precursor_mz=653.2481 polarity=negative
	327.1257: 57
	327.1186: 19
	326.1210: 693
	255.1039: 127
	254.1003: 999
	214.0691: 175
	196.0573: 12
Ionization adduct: [2M-H]-
Best-fit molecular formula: C16H19F2NO4
Precursor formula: C32H37F4N2O8-
Assigned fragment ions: 326.1210 C16H18F2NO4-, 254.1003 C13H14F2NO2-
Predicted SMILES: O=C(O)CCN(Cc1ccc(F)c(F)c1)C(=O)C1CCCOC1
Which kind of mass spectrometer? Bruker timsTOF Pro 2
Energy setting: 40 eV
CCS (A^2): 253.4
